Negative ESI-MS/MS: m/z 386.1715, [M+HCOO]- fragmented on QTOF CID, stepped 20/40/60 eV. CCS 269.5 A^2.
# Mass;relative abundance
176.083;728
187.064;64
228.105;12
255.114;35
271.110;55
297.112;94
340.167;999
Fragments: 340.167 C19H22N3O3-, 271.110 C15H15N2O3-, 187.064 C11H9NO2-, 176.083 C9H10N3O-
Formula: C19H23N3O3
Groups: amide; phenol; benzene ring; pyrrolidine
Smiles: CC(C)c1noc(C23CCCC2CN(C(=O)c2cccc(O)c2)C3)n1
